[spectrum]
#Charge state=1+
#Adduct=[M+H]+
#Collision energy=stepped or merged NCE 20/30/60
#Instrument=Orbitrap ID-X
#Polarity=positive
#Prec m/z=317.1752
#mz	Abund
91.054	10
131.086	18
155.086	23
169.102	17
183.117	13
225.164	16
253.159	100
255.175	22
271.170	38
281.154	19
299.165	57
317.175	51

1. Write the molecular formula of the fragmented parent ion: C19H25O4+
2. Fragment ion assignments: 299.165 C19H23O3+, 281.154 C19H21O2+, 271.170 C18H23O2+, 255.175 C18H23O+, 253.159 C18H21O+, 169.102 C13H13+, 155.086 C12H11+, 131.086 C10H11+
3. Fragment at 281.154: C19H21O2+
4. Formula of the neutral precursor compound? C19H24O4
5. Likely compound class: Carboxylic acids and derivatives / Dicarboxylic acids and derivatives
6. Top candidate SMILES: C=CC1(C)C=C2C(=O)OC(=O)C3=C(CCCC3(C)C)C2(O)CC1
